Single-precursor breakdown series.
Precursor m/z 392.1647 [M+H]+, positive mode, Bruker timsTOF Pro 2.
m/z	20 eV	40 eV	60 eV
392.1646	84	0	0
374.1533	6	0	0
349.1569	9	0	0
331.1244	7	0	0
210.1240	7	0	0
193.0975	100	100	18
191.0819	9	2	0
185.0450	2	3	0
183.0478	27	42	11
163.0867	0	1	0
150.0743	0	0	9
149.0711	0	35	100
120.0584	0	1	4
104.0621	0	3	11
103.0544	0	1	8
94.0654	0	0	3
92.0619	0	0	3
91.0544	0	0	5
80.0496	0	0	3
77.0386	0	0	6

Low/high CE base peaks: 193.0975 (C10H13N2O2+) / 149.0711 (C8H9N2O+).
Annotate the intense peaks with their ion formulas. 193.0975 C10H13N2O2+, 183.0478 C9H11O2S+, 149.0711 C8H9N2O+, 104.0621 C8H8+. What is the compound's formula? C19H25N3O4S. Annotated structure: Cc1ccc(CNC(=O)c2nn(C)c3c2CC(C)OC3C)cc1S(C)(=O)=O.
